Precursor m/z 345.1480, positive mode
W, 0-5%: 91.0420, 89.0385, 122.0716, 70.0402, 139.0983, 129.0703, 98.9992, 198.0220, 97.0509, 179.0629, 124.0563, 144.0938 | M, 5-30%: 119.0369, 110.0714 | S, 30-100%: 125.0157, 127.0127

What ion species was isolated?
[M+H]+
Exact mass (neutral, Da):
344.1404
Formulas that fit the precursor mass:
C18H21ClN4O (+1.0 ppm), C14H22FN4O3P (-1.8 ppm), C21H19F3O (+5.6 ppm), C9H22F2N8S2 (+8.8 ppm), C15H31Cl2O2P (-9.1 ppm); 70 CHNOPSFCl formulas within 10 ppm
What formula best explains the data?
C18H21ClN4O
The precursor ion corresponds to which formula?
C18H22ClN4O+
Peak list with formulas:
125.0157 C7H6Cl+, 122.0716 C6H8N3+, 110.0714 C5H8N3+, 91.0420 C6H5N+, 89.0385 C7H5+
Substructure-indicative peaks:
125.0157 = chlorobenzyl
Molecular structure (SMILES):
O=C(NCc1nncn1C1CC1)C1(c2ccc(Cl)cc2)CCCC1
Instrument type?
Bruker timsTOF Pro 2
CE:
60 eV
Collision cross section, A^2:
182.6
